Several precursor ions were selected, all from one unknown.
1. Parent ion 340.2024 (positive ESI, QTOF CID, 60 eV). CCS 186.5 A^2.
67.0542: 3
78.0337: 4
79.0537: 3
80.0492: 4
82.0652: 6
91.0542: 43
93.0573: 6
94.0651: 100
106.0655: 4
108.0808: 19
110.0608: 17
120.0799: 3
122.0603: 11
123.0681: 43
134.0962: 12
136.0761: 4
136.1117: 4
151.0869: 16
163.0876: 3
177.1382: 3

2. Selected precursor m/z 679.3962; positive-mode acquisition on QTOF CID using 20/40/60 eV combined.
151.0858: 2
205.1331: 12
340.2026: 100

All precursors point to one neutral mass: 339.1951 from 340.2024 as [M+H]+, 339.1945 from 679.3962 as [2M+H]+.
{"formula": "C20H25N3O2", "fragments": "from the [M+H]+ precursor, 123.0681 C7H9NO+; 110.0608 C6H8NO+; 108.0808 C7H10N+; 94.0651 C6H8N+; 91.0542 C7H7+", "smiles": "Cn1ccc(CN2CCC(NC(=O)Cc3ccccc3)CC2)cc1=O", "name": "N-{1-[(1-methyl-2-oxo-1,2-dihydropyridin-4-yl)methyl]piperidin-4-yl}-2-phenylacetamide"}
